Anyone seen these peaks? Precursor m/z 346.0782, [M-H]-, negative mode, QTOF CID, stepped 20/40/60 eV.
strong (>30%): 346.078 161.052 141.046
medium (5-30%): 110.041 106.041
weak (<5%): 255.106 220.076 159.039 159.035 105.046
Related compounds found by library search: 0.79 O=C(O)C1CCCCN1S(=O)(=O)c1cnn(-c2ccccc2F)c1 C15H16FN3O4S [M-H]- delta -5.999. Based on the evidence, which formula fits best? C15H14FN5O2S. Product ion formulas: 161.052 C9H6FN2-, 141.046 C9H5N2-, 106.041 C5H4N3-. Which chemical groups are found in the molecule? sulfonamide; benzene ring; pyrazole; pyrimidine; aryl fluoride. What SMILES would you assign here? Cc1cc(C)nc(NS(=O)(=O)c2cnn(-c3ccccc3F)c2)n1.
